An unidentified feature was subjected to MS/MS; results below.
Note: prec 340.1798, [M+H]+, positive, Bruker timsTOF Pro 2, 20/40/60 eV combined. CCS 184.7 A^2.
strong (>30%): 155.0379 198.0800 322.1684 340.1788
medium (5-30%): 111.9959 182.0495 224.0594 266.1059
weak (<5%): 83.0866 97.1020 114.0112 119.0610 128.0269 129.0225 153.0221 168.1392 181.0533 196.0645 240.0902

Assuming [M+H]+, what neutral mass results? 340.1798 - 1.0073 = 339.1725 Da.
Of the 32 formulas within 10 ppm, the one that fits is C17H26ClN3O2 (+3.4 ppm, RDBE 6).
Fragment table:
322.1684 C17H25ClN3O+, loss of water (H2O)
266.1059 C13H17ClN3O+, loss of C4H10O
224.0594 C10H11ClN3O+, loss of C7H16O
198.0800 C9H13ClN3+, loss of C8H14O2
155.0379 C7H8ClN2+, loss of C10H19NO2
Substructures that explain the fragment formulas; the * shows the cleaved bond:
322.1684 *C(CC(=O)N1CCN(c2ncccc2Cl)CC1)CC(C)(C)C
266.1059 *CC(*)CC(=O)N1CCN(c2ncccc2Cl)CC1
224.0594 *C(=O)N1CCN(c2ncccc2Cl)CC1
198.0800 *N1CCN(c2ncccc2Cl)CC1
Structure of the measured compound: 1-[4-(3-chloropyridin-2-yl)piperazin-1-yl]-3-hydroxy-5,5-dimethylhexan-1-one, C17H26ClN3O2, CC(C)(C)CC(O)CC(=O)N1CCN(c2ncccc2Cl)CC1.
